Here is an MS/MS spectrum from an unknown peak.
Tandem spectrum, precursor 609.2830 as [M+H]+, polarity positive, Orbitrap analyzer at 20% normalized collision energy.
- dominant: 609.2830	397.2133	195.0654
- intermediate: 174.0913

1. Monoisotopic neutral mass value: 608.2734
2. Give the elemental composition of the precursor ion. C33H41N2O9+
3. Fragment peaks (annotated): 397.2133 C23H29N2O4+, 195.0654 C10H11O4+, 174.0913 C11H12NO+
4. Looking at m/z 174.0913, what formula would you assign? C11H12NO+
5. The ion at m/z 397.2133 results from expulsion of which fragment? C10H12O5
6. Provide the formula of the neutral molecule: C33H40N2O9
7. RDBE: 15
8. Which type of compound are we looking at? Alkaloids and derivatives / Yohimbine alkaloids
9. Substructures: ester; methoxy; tertiary amine; benzene ring; indole; piperidine
10. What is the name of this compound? reserpine
11. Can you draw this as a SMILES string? COC(=O)C1C2CC3c4[nH]c5cc(OC)ccc5c4CCN3CC2CC(OC(=O)c2cc(OC)c(OC)c(OC)c2)C1OC
12. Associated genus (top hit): Rauvolfia
